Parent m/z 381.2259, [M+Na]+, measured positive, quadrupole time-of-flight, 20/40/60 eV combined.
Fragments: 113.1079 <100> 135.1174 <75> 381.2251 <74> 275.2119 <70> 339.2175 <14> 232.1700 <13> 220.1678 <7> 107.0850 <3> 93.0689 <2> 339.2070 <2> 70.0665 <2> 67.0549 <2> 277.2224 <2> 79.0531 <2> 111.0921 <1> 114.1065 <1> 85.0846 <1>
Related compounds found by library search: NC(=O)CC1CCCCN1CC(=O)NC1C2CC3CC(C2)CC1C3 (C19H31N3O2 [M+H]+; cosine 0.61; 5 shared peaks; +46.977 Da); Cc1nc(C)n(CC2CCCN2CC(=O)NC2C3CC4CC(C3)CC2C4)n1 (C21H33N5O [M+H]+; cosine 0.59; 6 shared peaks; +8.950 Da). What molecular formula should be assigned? C20H30N4O2. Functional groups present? amide, tertiary amine. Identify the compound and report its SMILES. Cc1nc(CN2CCCN(C(=O)C3C4CC5CC(C4)CC3C5)CC2)no1.
